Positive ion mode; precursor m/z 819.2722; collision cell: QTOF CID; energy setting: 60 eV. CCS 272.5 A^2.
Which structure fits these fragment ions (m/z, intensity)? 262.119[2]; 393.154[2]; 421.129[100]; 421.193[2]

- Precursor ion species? [2M+Na]+
- What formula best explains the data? C20H22N4O3S
- Annotation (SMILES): CCc1nnc(C2CC(O)CN2C(=O)c2sc(Cc3ccccc3)nc2C)o1
